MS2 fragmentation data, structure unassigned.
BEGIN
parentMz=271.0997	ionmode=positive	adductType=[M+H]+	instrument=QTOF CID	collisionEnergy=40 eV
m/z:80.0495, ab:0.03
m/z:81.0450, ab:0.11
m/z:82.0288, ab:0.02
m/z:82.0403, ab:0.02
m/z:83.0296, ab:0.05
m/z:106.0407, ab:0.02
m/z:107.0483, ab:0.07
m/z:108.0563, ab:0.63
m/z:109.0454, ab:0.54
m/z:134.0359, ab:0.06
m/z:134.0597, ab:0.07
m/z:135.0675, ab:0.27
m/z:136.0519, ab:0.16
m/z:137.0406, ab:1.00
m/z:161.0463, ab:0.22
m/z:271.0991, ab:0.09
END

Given [M+H]+, one obtains M = 271.0997 - 1.0073 = 270.0924 Da.
With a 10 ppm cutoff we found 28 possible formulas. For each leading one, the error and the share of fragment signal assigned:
C11H12F2N4O2 -1.5 ppm, 100%
C6H13ClF2N8 +1.7 ppm, 72%
C14H11FN4O +2.7 ppm, 100%
C11H15FN4OS -9.8 ppm, 100%
Fragment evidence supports C14H11FN4O and C11H12F2N4O2 equally; accepted formula C14H11FN4O at +2.7 ppm with RDBE 11.
Peak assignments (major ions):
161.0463 C7H5N4O+, loss of C7H7F
137.0406 C8H6FO+, loss of C6H6N4
134.0597 C8H8NO+, loss of C6H4FN3
109.0454 C7H6F+, loss of C7H6N4O; fluorobenzyl
Bond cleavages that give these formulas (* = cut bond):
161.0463 *C(=O)Nc1ccc2nncn2c1
137.0406 *C(=O)c1ccc(F)cc1C
134.0597 *NC(=O)c1ccc(*)cc1C
109.0454 *c1ccc(F)cc1C
This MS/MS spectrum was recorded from Cc1cc(F)ccc1C(=O)Nc1ccc2nncn2c1, which has the formula C14H11FN4O.
